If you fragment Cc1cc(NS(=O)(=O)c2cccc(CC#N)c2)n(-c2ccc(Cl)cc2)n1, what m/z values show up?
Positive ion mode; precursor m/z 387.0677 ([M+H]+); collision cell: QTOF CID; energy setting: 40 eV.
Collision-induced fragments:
tall, >30%: m/z 206.0486 [C10H9ClN3+]	207.0562
medium, 5-30%: m/z 126.0111	145.0769	155.0610 [C10H7N2+]	165.0220	171.0802	172.0876 [C10H10N3+]	179.0380	208.0554
short, <5%: m/z 190.0298	387.0682 [C18H16ClN4O2S+]
